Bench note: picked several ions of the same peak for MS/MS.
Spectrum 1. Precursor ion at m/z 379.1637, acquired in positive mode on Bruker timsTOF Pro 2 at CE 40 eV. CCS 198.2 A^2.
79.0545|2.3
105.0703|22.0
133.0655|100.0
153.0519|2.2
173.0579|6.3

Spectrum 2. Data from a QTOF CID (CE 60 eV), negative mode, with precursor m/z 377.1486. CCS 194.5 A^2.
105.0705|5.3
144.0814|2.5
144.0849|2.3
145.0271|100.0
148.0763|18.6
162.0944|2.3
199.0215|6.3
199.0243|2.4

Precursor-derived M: 378.1564 from 379.1637 as [M+H]+, 378.1559 from 377.1486 as [M-H]-.
Which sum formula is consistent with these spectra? C20H21F3N2O2. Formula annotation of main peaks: from the [M+H]+ precursor, 173.0579 C9H8F3+; 105.0703 C8H9+. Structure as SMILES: Cc1cc(C)cc(C(=O)NCC(=O)NC(C)c2cccc(C(F)(F)F)c2)c1. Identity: 2-[(3,5-dimethylphenyl)formamido]-N-{1-[3-(trifluoromethyl)phenyl]ethyl}acetamide.
